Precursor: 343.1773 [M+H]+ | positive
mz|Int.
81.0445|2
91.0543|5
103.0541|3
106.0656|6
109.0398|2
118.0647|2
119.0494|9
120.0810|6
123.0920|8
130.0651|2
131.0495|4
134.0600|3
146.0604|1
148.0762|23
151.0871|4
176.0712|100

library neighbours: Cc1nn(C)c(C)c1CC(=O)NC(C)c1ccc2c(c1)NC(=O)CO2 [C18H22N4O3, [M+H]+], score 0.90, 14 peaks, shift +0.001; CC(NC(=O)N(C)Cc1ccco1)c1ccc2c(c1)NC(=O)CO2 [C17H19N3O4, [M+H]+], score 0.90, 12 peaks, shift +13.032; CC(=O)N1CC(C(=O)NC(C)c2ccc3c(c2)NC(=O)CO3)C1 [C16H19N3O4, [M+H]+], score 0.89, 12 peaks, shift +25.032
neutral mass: 342.1692
candidate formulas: C11H22N10OS (+0.4 ppm), C18H22N4O3 (+2.4 ppm), C12H24F2N4O5 (-4.2 ppm), C13H22F4N4O2 (+6.2 ppm); 46 CHNOPSFCl formulas within 10 ppm
formula: C18H22N4O3
fragments: 176.0712 C10H10NO2+; 151.0871 C8H11N2O+; 148.0762 C9H10NO+; 123.0920 C7H11N2+; 120.0810 C8H10N+; 119.0494 C8H7O+; 106.0656 C7H8N+; 91.0543 C7H7+
diagnostic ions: 91.0543 = benzyl/tropylium
groups: amide; lactam; benzene ring; pyrazole
smiles: CC(NC(=O)Cc1ccn(C(C)C)n1)c1ccc2c(c1)NC(=O)CO2
instrument: Bruker timsTOF Pro 2
collision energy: 40 eV
ccs: 192.1
